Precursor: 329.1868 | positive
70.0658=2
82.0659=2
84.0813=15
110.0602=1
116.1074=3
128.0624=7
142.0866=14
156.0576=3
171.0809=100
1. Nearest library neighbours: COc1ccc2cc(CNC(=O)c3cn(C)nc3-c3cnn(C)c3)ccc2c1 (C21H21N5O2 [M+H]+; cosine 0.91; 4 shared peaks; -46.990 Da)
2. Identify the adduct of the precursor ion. [M+H]+
3. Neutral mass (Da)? 328.1787
4. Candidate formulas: C19H24N2O3 (+2.5 ppm), C10H29N6O2PS (-4.6 ppm), C15H28F3O2P (+4.9 ppm), C19H24F4 (-5.8 ppm), C12H21FN8O2 (+7.2 ppm); 39 CHNOPSFCl formulas within 10 ppm
5. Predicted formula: C19H24N2O3
6. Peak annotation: 171.0809 C12H11O+; 142.0866 C7H12NO2+; 128.0624 C10H8+; 116.1074 C6H14NO+; 84.0813 C5H10N+
7. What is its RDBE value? 9
8. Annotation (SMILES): COc1ccc2cc(CNC(=O)N3CCCC(OC)C3)ccc2c1
9. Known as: 3-methoxy-N-[(6-methoxynaphthalen-2-yl)methyl]piperidine-1-carboxamide
10. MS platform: Bruker timsTOF Pro 2
11. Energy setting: 40 eV
12. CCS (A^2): 262.6
